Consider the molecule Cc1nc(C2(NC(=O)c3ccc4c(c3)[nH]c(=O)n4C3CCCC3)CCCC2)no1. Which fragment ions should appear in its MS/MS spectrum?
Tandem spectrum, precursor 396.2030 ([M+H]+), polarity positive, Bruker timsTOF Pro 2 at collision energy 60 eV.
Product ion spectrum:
105.045 178 C6H5N2+
133.040 711 C7H5N2O+
161.035 999 C8H5N2O2+
